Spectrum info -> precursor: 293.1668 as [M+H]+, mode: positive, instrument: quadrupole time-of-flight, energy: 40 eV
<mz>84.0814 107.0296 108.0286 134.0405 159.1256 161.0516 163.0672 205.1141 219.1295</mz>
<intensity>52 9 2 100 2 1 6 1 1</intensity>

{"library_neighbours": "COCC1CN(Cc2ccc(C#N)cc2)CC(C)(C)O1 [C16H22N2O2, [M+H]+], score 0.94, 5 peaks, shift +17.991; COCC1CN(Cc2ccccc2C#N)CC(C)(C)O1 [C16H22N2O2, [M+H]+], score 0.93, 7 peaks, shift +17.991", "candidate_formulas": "C16H21FN2O2 (+2.8 ppm), C14H26FO3P (-2.9 ppm), C13H25FN2O2S (-8.7 ppm); 15 CHNOPSFCl formulas within 10 ppm", "formula": "C16H21FN2O2", "precursor_ion": "C16H22FN2O2+", "smiles": "c1c(CN2CC(COC)OC(C)(C)C2)ccc(C#N)c1F"}
